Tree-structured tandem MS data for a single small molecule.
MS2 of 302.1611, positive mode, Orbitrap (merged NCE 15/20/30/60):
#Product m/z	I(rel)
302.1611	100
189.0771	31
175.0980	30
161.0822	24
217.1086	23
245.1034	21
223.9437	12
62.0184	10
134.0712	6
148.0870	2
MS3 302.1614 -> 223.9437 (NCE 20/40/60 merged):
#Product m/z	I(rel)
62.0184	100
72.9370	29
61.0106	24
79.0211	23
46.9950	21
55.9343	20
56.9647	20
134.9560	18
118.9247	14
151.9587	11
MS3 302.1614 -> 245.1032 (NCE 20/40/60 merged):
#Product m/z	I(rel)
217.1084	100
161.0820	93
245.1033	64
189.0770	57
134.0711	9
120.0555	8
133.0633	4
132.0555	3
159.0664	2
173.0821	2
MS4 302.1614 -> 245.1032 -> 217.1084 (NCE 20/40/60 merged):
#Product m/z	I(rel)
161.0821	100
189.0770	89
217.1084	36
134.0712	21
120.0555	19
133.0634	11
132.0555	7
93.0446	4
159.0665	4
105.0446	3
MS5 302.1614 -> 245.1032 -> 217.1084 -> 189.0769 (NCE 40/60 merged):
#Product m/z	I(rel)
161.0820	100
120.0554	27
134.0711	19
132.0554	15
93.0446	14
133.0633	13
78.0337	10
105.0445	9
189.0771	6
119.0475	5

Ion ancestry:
C15H20N5O2+ -(C3H7N)-> C12H13N4O2+ -(CO)-> C11H13N4O+ -(C2H4)-> C9H9N4O+
Adduct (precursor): [M+H]+. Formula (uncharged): C15H19N5O2. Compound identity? N-cyclopropyl-4-{3-methyl-3H-imidazo[4,5-b]pyridin-2-yl}morpholine-2-carboxamide. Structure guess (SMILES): Cn1c(N2CCOC(C(=O)NC3CC3)C2)nc2cccnc21.
